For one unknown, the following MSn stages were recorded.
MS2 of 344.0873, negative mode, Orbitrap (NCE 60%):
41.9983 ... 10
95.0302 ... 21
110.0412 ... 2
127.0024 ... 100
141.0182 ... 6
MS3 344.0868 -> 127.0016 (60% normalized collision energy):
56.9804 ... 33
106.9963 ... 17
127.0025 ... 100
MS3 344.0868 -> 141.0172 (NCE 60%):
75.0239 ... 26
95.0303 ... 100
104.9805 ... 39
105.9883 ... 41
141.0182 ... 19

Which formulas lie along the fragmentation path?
C17H15FN3O2S- -(C11H11N3O2)-> C6H4FS-
C17H15FN3O2S- -(C10H9N3O2)-> C7H6FS-
- Which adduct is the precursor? [M-H]-
- Candidate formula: C17H16FN3O2S
- SMILES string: Cn1nccc1-c1ccc(CNC(=O)CSc2ccc(F)cc2)o1
